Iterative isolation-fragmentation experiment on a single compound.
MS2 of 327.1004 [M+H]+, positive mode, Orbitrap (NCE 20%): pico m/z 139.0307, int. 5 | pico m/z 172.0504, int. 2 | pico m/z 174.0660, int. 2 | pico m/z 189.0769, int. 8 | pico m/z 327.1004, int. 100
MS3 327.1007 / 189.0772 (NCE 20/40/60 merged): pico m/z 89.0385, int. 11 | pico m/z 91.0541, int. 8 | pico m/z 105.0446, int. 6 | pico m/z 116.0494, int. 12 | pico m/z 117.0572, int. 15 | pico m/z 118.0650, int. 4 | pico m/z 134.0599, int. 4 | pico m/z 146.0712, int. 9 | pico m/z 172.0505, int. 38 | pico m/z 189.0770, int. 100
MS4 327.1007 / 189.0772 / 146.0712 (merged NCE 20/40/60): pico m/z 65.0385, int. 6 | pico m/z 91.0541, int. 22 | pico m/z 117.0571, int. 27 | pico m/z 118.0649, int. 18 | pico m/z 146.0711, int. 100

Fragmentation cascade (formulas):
C17H16ClN4O+, minus C8H7Cl gives C9H9N4O+, minus CHNO gives C8H8N3+
{"formula": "C17H15ClN4O", "smiles": "CC(NC(=O)c1cn[nH]c1-c1cccnc1)c1ccc(Cl)cc1"}
